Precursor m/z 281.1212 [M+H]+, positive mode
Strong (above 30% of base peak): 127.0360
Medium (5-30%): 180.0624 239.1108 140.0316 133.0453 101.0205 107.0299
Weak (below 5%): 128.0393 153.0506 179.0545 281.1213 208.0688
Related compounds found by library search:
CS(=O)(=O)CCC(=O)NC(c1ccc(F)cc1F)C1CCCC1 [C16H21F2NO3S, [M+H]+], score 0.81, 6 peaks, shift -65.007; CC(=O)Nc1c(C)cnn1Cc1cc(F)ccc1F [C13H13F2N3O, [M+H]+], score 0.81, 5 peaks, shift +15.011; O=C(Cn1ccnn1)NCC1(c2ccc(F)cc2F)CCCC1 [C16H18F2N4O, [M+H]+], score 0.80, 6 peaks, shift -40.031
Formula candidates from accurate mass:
C5H16ClF3N8 (+0.2 ppm), C13H14F2N4O (+1.3 ppm), C10H15F3N4O2 (-2.8 ppm), C13H22F2S2 (+2.9 ppm), C10H21ClN4OS (+5.2 ppm); 21 CHNOPSFCl formulas within 10 ppm
Formula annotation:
C13H14F2N4O
Fragment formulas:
239.1108 C11H13F2N4+, 127.0360 C7H5F2+
Structure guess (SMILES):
Fc1cc(F)ccc1Cn1cc(CN(C)C(C)=O)nn1
MS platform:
Bruker timsTOF Pro 2
Energy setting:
stepped 20/40/60 eV
Collision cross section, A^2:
162.0
